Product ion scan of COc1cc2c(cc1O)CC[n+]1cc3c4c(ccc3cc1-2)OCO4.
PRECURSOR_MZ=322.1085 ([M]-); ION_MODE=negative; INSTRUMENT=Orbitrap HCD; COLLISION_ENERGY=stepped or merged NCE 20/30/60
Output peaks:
m/z,相対強度,帰属
248.071,204,C16H10NO2-
250.087,59,C16H12NO2-
260.071,98,C17H10NO2-
276.065,95,C17H10NO3-
277.073,110,C17H11NO3-
278.082,114,C17H12NO3-
279.089,123,C17H13NO3-
288.066,111,C18H10NO3-
289.073,325,C18H11NO3-
304.097,228,C19H14NO3-
307.084,631,C18H13NO4-
322.107,999,C19H16NO4-
